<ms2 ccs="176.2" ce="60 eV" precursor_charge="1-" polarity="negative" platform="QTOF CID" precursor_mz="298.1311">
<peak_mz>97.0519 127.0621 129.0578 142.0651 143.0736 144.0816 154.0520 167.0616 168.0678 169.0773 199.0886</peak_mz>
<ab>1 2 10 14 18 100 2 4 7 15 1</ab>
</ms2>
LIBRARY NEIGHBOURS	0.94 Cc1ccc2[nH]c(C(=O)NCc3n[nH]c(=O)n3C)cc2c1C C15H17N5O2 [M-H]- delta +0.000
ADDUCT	[M-H]-
FORMULA	C15H17N5O2
FRAGMENTS	169.0773 C11H9N2-; 144.0816 C10H10N-; 143.0736 C10H9N-
RDBE	10
SMILES	Cc1ccc2[nH]c(C(=O)NCc3nnc(CO)[nH]3)cc2c1C
